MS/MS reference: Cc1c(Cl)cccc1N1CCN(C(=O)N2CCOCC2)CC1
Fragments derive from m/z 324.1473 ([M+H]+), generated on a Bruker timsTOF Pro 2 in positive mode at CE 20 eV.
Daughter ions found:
324.148	100	C16H23ClN3O2+
237.079	70	C12H14ClN2O+
114.055	55	C5H8NO2+
70.029	4	C3H4NO+
157.098	3	C7H13N2O2+
Collision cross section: 174.4
